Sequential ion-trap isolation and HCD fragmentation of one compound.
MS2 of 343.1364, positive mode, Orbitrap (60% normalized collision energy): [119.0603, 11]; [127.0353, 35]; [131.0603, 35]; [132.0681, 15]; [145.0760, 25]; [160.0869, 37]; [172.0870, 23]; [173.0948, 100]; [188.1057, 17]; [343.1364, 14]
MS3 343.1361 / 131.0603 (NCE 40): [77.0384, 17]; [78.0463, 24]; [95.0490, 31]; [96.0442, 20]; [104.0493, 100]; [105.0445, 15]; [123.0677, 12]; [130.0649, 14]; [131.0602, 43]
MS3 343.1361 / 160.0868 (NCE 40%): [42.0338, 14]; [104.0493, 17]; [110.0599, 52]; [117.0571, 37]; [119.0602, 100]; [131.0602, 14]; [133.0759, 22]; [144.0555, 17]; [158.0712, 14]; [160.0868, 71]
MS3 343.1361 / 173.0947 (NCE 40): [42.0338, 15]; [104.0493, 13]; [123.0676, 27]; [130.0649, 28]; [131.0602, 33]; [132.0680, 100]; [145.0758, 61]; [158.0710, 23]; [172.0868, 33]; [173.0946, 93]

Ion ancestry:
C18H17F2N4O+, minus C10H10F2N2O gives C8H7N2+
C18H17F2N4O+, minus C9H7F2NO gives C9H10N3+
C18H17F2N4O+, minus C8H6F2NO gives C10H11N3+
How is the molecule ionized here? [M+H]+. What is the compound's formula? C18H16F2N4O. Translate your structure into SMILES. N(Cc1ccnc(-c2cnn(C)c2)c1)C(=O)Cc1ccc(F)cc1F.
